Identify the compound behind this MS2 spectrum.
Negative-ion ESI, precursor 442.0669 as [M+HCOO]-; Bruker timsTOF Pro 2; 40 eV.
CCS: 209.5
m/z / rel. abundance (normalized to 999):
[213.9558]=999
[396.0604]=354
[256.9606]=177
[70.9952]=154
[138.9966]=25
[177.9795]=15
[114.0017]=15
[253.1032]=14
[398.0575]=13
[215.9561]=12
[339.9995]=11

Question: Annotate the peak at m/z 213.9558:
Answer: C8H5ClNS2-
Question: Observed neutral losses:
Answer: CH2O2 (formic acid from the adduct) to 396.0604
Question: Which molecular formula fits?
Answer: C17H20ClN3O2S2
Question: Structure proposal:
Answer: CC(C)(C)N1CC(NC(=O)Cc2csc(-c3ccc(Cl)s3)n2)CC1=O
Question: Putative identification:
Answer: N-(1-tert-butyl-5-oxopyrrolidin-3-yl)-2-[2-(5-chlorothiophen-2-yl)-1,3-thiazol-4-yl]acetamide
